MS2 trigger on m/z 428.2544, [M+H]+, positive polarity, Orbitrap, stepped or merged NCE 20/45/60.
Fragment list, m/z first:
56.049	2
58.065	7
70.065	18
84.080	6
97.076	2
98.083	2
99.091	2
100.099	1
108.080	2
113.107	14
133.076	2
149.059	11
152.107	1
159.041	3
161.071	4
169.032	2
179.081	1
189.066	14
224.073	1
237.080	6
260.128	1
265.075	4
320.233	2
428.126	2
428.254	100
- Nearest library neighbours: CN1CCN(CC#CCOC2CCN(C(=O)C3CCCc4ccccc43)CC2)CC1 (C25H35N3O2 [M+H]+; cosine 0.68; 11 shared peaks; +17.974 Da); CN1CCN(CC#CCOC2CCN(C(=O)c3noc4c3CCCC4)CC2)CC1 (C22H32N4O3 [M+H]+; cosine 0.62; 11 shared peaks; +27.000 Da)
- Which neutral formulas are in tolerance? C24H33N3O4 (0.0 ppm), C21H34FN3O5 (-2.6 ppm), C23H38ClNO4 (-4.2 ppm); 34 CHNOPSFCl formulas within 5 ppm
- Which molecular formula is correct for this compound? C24H33N3O4
- Top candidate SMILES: CC1Oc2ccccc2OC1C(=O)N1CCC(OCC#CCN2CCN(C)CC2)CC1
